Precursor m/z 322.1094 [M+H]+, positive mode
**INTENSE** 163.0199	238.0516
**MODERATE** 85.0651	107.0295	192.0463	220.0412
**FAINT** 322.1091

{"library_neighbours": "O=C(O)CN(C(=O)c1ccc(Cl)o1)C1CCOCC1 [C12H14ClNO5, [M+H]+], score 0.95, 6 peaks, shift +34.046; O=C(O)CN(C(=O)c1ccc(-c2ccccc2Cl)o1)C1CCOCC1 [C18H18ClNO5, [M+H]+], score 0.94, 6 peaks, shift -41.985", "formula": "C16H16FNO5", "fragments": "238.0516 C11H9FNO4+, 220.0412 C11H7FNO3+, 192.0463 C10H7FNO2+, 163.0199 C9H4FO2+, 107.0295 C7H4F+", "smiles": "O=C(O)CN(C(=O)c1cc2cc(F)ccc2o1)C1CCOCC1", "name": "2-[1-(5-fluoro-1-benzofuran-2-yl)-N-(oxan-4-yl)formamido]acetic acid", "instrument": "Bruker timsTOF Pro 2", "collision_energy": "20/40/60 eV combined", "ccs": "170.1"}
